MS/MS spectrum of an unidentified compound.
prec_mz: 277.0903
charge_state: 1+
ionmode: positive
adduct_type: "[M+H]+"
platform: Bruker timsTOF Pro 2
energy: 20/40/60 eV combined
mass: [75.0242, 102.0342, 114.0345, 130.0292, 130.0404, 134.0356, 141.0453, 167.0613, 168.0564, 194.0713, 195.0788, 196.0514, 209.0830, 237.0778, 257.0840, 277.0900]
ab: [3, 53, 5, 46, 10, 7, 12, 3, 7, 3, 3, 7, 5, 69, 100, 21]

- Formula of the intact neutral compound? C13H10F2N4O
- Best-matching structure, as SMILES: Cn1ncc(NC(=O)c2ccc(C#N)cc2)c1C(F)F
